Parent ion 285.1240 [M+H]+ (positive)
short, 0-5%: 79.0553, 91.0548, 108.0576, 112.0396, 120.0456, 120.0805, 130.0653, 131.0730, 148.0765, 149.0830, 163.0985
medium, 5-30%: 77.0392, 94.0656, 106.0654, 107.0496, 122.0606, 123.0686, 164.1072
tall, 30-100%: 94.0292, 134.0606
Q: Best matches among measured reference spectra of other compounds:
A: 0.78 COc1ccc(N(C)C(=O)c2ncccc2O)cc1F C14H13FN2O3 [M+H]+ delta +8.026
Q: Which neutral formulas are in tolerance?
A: C16H16N2O3 (+2.2 ppm), C13H23ClF2S (-3.5 ppm), C8H20N4O5S (+4.5 ppm), C11H16F4N2O2 (+6.8 ppm), C16H19ClF2 (+8.4 ppm); 32 CHNOPSFCl formulas within 10 ppm
Q: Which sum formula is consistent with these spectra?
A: C16H16N2O3
Q: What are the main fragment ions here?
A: 164.1072 C10H14NO+, 134.0606 C8H8NO+, 123.0686 C7H9NO+, 122.0606 C7H8NO+, 107.0496 C7H7O+, 94.0656 C6H8N+, 94.0292 C5H4NO+, 77.0392 C6H5+
Q: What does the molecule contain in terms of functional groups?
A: amide; benzene ring; pyridine
Q: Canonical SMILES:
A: Cc1ccc2c(c1)OC(C)CN2C(=O)c1ncccc1O
Q: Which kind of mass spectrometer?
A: Bruker timsTOF Pro 2
Q: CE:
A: 60 eV
Q: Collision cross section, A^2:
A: 161.1
